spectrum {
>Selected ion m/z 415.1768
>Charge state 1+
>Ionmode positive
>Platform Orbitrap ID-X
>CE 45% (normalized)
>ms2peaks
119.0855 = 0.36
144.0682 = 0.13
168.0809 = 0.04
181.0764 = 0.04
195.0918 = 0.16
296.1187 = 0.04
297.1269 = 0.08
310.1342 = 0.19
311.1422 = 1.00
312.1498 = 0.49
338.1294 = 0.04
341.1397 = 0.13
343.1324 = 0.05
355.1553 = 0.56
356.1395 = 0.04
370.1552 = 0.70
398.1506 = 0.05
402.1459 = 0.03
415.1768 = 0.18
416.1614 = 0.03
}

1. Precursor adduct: [M+H]+
2. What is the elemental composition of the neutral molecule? C24H22N4O3
3. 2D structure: Cc1cc(C(N)=O)ccc1-n1c(CCC(=O)O)ccc1-c1ccc(-n2ccnc2)cc1
